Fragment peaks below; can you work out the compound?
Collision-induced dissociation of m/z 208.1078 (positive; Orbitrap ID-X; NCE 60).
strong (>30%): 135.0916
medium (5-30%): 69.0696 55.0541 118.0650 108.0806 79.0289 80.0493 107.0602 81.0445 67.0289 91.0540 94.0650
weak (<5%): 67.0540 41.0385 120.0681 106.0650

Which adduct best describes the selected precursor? [M+H]+. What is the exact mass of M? 207.1008. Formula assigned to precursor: C10H14N3O2+. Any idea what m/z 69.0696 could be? C5H9+. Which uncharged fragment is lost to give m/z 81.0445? C6H9NO2. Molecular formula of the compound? C10H13N3O2. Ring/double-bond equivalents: 6. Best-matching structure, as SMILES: O=C(O)c1cc(N2CCCCC2)ncn1.
